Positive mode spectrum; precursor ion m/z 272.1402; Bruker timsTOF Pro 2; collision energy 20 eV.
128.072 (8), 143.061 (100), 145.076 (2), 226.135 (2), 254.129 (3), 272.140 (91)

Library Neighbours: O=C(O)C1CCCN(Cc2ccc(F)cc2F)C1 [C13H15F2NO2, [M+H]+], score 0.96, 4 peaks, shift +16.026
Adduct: [M+H]+
Neutral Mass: 271.1321
Formula: C15H17N3O2
Fragments: 254.129 C15H16N3O+, 143.061 C9H7N2+, 128.072 C6H10NO2+
Rdbe: 9
Smiles: O=C(O)C1CCCN(Cc2ccc3nccnc3c2)C1
Name: (3R)-1-[(quinoxalin-6-yl)methyl]piperidine-3-carboxylic acid
